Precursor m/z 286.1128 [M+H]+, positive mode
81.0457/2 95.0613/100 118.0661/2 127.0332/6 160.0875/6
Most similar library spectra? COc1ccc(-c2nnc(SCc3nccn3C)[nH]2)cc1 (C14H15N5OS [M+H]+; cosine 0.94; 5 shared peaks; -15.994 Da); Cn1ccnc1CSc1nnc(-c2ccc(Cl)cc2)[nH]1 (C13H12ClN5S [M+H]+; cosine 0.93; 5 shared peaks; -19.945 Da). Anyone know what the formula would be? C14H15N5S. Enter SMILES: Cc1ccc(-c2nnc(SCc3nccn3C)[nH]2)cc1. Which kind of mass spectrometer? Bruker timsTOF Pro 2. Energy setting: 40 eV. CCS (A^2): 168.5.
